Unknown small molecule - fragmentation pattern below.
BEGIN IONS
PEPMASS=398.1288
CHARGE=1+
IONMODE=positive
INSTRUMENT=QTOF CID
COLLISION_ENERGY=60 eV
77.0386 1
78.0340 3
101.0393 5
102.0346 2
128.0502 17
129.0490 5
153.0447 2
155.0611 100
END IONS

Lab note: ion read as [M+H]+, so M = 398.1288 - 1.0073 = 397.1215 Da.
Formula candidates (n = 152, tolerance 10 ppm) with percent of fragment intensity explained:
C19H16F5N3O +0.4 ppm, 100%
C17H13F2N9O +1.0 ppm, 100%
C19H19N5O3S +1.7 ppm, 100%
Tied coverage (C19H19N5O3S / C19H16F5N3O). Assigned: C19H19N5O3S | +1.7 ppm | RDBE 13
What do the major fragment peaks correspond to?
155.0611 C10H7N2+, loss of C9H13N3O3S
128.0502 C9H6N+, loss of C10H14N4O3S
101.0393 C8H5+, loss of C11H15N5O3S
Fragment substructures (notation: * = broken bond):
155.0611 *Cc1cn2ccccc2c1C#N
128.0502 *Cc1cn2ccccc2c1*
Structure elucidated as CCS(=O)(=O)N1CCc2c(ncn(Cc3cn4ccccc4c3C#N)c2=O)C1; its formula is C19H19N5O3S.
A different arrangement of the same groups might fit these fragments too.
